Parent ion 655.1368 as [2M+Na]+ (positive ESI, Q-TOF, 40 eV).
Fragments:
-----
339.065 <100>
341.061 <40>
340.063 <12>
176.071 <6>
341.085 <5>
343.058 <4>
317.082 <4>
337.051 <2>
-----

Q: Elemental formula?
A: C14H18Cl2N2O2
Q: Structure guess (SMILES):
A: c1c(OCC(=O)N2CCC(CNC)C2)ccc(Cl)c1Cl
